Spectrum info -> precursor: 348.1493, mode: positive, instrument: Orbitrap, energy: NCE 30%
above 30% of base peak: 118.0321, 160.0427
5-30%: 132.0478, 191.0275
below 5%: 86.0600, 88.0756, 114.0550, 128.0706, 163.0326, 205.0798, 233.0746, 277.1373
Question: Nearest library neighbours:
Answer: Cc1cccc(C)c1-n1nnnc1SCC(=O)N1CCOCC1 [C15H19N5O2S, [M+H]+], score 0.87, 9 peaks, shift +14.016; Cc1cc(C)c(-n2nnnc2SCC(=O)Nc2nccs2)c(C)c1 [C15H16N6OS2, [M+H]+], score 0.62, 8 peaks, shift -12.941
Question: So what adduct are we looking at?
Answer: [M+H]+
Question: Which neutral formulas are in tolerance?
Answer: C14H15F2N9 (+0.5 ppm), C16H21N5O2S (+1.2 ppm), C12H26FNO7S (+1.8 ppm); 30 CHNOPSFCl formulas within 5 ppm
Question: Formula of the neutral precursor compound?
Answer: C16H21N5O2S
Question: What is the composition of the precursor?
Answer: C16H22N5O2S+
Question: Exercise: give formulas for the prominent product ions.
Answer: 160.0427 C6H10NO2S+, 132.0478 C5H10NOS+, 128.0706 C6H10NO2+, 118.0321 C4H8NOS+, 114.0550 C5H8NO2+, 88.0756 C4H10NO+, 86.0600 C4H8NO+
Question: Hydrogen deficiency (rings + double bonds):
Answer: 9
Question: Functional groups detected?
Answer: amide; thioether; benzene ring; morpholine
Question: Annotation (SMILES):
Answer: CC(C)c1ccc(-n2nnnc2SCC(=O)N2CCOCC2)cc1
